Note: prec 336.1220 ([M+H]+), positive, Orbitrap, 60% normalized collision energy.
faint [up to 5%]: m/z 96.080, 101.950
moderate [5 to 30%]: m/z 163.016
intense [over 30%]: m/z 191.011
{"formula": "C15H17F4NO3", "fragments": "191.011 C8H3F4O+; 163.016 C7H3F4+", "rdbe": "6", "groups": "amide, alcohol, methoxy, benzene ring, piperidine, trifluoromethyl, aryl fluoride", "smiles": "FC(F)(F)c1ccc(F)c(C(=O)N2CCC(O)(COC)CC2)c1", "name": "1-[2-fluoro-5-(trifluoromethyl)benzoyl]-4-(methoxymethyl)piperidin-4-ol"}
